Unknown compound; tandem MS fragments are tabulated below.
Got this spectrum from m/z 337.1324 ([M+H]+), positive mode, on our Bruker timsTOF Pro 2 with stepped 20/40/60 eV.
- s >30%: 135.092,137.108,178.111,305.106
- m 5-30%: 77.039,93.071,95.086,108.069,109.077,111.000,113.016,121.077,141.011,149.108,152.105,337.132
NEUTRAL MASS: 336.1241
PRECURSOR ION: C17H22ClN2O3+
FRAGMENTS: 305.106 C16H18ClN2O2+, 178.111 C10H14N2O+, 149.108 C9H13N2+, 141.011 C7H6ClO+, 137.108 C8H13N2+, 135.092 C8H11N2+, 111.000 C6H4Cl+, 95.086 C7H11+
NEUTRAL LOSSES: CH4O (methanol) to 305.106
DIAGNOSTIC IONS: 77.039 = phenyl
FORMULA: C17H21ClN2O3
RDBE: 8
GROUPS: methoxy, benzene ring, aryl chloride
SMILES: C(Oc1ccccc1Cl)c1nc(C2(CCOC)CCCC2)no1
